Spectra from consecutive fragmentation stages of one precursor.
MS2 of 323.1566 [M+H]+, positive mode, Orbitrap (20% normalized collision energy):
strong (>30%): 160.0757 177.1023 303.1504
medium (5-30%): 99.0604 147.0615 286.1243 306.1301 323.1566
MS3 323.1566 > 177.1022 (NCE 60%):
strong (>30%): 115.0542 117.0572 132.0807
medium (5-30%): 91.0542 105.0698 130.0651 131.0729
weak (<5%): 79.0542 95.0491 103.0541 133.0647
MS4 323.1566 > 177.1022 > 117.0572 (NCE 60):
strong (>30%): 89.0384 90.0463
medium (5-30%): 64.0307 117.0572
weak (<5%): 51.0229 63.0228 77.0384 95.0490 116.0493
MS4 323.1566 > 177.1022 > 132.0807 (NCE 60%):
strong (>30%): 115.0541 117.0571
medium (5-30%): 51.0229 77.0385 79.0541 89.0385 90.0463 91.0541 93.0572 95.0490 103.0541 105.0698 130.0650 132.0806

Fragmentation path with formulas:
C17H21F2N2O2+ -(C7H8F2O)-> C10H13N2O+ -(C2H6NO)-> C8H7N+
C17H21F2N2O2+ -(C7H8F2O)-> C10H13N2O+ -(CH3NO)-> C9H10N+
{"formula": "C17H20F2N2O2", "smiles": "NC(=O)C1Cc2ccccc2N(C(=O)C2CCCC(F)(F)C2)C1"}
